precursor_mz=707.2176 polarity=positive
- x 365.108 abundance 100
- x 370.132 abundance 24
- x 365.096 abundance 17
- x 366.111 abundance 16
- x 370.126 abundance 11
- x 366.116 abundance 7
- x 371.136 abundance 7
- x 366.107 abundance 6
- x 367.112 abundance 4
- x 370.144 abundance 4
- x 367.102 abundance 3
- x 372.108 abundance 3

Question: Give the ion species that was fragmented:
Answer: [2M+Na]+
Question: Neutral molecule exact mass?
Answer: 342.1150
Question: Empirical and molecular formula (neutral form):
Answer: C17H18N4O2S
Question: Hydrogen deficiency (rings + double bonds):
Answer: 11
Question: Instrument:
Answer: Bruker timsTOF Pro 2
Question: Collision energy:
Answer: 20 eV
Question: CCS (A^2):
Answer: 261.9
